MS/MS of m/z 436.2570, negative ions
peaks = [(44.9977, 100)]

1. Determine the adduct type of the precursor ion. [M+HCOO]-
2. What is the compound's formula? C20H33N5O3
3. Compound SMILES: CCC1(C)CN(C(=O)NCC2CC(=O)N(CCOC)C2c2cnn(C)c2C)C1
4. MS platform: Orbitrap ID-X
5. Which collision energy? 15% (normalized)
